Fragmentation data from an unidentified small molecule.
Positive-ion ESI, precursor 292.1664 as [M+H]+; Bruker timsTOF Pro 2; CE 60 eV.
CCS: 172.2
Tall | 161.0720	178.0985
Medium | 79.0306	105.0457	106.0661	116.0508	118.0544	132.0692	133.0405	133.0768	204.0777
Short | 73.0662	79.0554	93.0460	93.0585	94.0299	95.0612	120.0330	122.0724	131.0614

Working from [M+H]+: M = 292.1664 - 1.0073 = 291.1591 Da.
Neutral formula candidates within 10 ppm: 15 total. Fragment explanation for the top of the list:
C15H21N3O3 +2.9 ppm, 100%
C13H18FN7 -5.7 ppm, 89%
C9H22N7O2P +6.4 ppm, 43%
C8H18FN9O2 +8.2 ppm, 82%
Checked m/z 204.0777 again - fits C10H10N3O2+ under C15H21N3O3, nothing fits under C13H18FN7.
Most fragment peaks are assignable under C15H21N3O3, so it is kept (+2.9 ppm, RDBE 7).
Assign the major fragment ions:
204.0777 C10H10N3O2+, loss of C5H12O
178.0985 C9H12N3O+, loss of C6H10O2
161.0720 C9H9N2O+, loss of C6H13NO2
133.0768 C8H9N2+, loss of C7H13NO3
105.0457 C6H5N2+, loss of C9H17NO3
It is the C15H21N3O3 compound drawn as COC(C)(C)CC(=O)Nc1ccc(N2CCCC2=O)cn1.
